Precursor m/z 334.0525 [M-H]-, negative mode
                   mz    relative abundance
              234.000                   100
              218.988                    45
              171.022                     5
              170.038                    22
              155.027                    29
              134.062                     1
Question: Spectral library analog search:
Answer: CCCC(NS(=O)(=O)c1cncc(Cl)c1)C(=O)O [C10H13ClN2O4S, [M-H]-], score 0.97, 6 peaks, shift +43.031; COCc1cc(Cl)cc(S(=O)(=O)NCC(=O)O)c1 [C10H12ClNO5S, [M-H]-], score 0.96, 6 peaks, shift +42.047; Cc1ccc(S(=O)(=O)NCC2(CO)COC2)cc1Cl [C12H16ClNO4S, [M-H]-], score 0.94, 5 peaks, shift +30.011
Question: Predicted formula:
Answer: C13H18ClNO5S
Question: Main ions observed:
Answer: 234.000 C8H9ClNO3S-, 218.988 C8H8ClO3S-, 155.027 C8H8ClO-
Question: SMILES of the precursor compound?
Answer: COCc1cc(Cl)cc(S(=O)(=O)NC(C(=O)O)C(C)C)c1
Question: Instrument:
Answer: Bruker timsTOF Pro 2
Question: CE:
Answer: 40 eV
Question: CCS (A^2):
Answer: 180.6
